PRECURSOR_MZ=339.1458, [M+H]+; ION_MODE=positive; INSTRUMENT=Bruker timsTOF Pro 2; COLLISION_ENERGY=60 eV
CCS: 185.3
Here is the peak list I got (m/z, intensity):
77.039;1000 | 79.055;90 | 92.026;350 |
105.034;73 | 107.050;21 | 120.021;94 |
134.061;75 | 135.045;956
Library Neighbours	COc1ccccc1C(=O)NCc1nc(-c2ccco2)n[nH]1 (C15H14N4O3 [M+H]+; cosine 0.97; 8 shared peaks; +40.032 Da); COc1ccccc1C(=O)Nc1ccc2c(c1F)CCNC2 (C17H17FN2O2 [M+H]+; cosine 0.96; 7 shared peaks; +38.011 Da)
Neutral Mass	338.1379
Formula	C18H18N4O3
Fragments	135.045 C8H7O2+, 134.061 C8H8NO+, 105.034 C7H5O+, 79.055 C6H7+, 77.039 C6H5+
Diagnostic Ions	135.045 = methylenedioxybenzyl or methoxybenzoyl, 105.034 = benzoyl, 77.039 = phenyl
Smiles	c1(OC)ccccc1C(=O)NCc1n[nH]c(-c2ccc(OC)cc2)n1
